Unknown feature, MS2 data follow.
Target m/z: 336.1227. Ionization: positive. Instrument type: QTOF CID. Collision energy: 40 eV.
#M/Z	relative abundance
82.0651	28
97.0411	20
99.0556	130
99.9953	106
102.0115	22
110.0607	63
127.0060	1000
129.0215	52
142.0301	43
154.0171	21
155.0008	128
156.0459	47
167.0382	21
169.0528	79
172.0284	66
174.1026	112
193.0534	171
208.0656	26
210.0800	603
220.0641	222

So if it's [M+H]+, the molecule itself is 336.1227 - 1.0073 = 335.1154 Da.
How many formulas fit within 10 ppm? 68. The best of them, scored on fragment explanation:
C10H15F2N7O4 +0.2 ppm, 100%
C15H18ClN5O2 +1.6 ppm, 100%
C14H18N5O3P +2.1 ppm, 100%
Fragments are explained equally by C15H18ClN5O2 and C10H15F2N7O4; identified formula C15H18ClN5O2 (+1.6 ppm, RDBE 9).
Main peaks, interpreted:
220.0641 C11H11ClN3+, loss of C4H8N2O2
210.0800 C10H13ClN3+, loss of C5H6N2O2
174.1026 C10H12N3+, loss of C5H7ClN2O2
172.0284 C6H7ClN3O+, loss of C9H12N2O
155.0008 C6H4ClN2O+, loss of C9H15N3O
127.0060 C5H4ClN2+, loss of C10H15N3O2
99.0556 C4H7N2O+, loss of C11H12ClN3O
Suggested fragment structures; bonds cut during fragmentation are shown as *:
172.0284 *NC(=O)c1nc(C)ncc1Cl
155.0008 *C(=O)c1nc(C)ncc1Cl
127.0060 *c1nc(C)ncc1Cl
99.0556 *Oc1cnn(C)c1
Confirmed: Cc1ncc(Cl)c(C(=O)NC2CCCC2Oc2cnn(C)c2)n1 (C15H18ClN5O2).
